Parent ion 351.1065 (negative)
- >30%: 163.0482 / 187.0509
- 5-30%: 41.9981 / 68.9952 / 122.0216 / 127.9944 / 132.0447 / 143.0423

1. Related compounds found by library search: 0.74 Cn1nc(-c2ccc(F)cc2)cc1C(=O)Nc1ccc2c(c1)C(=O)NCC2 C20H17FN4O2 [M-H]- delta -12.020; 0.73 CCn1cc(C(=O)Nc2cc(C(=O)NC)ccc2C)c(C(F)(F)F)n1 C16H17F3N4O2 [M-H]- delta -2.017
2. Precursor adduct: [M-H]-
3. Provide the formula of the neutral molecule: C16H15F3N4O2
4. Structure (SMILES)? Cc1nn(CC(F)(F)F)cc1C(=O)Nc1ccc2c(c1)C(=O)NCC2
5. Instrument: Orbitrap ID-X
6. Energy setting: NCE 45
